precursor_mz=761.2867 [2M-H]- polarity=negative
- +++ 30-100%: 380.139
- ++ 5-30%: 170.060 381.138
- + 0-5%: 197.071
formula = C24H19N3O2
fragments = 380.139 C24H18N3O2-; 170.060 C11H8NO-
rdbe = 17
smiles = O=C(Nc1ccc(CNC(=O)c2cccc3ccccc23)cc1)c1ccncc1
instrument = Bruker timsTOF Pro 2
collision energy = 40 eV
ccs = 275.0
